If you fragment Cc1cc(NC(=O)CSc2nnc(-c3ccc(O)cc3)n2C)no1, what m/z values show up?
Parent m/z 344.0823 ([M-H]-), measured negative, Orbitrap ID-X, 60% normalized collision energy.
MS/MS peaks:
57.9754:60 71.9785:4 72.9863:7 118.0298:53 162.0016:4 174.0674:14 205.0316:100 206.0394:21
